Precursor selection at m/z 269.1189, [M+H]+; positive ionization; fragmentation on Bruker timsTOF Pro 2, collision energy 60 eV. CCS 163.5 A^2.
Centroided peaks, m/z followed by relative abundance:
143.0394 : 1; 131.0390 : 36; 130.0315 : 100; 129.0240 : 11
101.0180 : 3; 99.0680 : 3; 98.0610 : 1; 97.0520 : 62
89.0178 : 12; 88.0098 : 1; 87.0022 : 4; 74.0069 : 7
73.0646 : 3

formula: C10H16N6OS
smiles: CCCCc1nc(CSc2nnc(N)n2C)no1
